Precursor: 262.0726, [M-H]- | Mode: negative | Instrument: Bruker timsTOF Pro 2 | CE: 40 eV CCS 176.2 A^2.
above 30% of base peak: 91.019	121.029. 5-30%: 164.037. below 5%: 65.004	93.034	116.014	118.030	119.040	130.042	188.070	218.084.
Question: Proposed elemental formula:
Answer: C13H13NO5
Question: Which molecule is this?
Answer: 1-(1,3-dioxaindane-5-carbonyl)pyrrolidine-3-carboxylic acid
Question: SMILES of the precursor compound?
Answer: O=C(O)C1CCN(C(=O)c2ccc3c(c2)OCO3)C1
